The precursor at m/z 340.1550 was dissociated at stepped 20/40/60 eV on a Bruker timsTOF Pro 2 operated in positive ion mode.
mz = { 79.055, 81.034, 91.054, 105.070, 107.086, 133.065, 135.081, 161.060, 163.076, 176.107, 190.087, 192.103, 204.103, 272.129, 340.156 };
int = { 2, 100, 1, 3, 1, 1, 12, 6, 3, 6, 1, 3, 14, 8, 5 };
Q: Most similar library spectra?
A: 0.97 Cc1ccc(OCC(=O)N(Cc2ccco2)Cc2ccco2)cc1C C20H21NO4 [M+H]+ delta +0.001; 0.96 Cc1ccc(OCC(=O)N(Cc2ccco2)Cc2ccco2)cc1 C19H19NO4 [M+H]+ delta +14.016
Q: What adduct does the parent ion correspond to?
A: [M+H]+
Q: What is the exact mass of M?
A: 339.1471
Q: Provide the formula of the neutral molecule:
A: C20H21NO4
Q: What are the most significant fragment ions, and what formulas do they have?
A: 204.103 C12H14NO2+, 135.081 C9H11O+, 81.034 C5H5O+
Q: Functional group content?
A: amide; benzene ring; furan
Q: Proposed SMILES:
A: CCc1ccc(OCC(=O)N(Cc2ccco2)Cc2ccco2)cc1
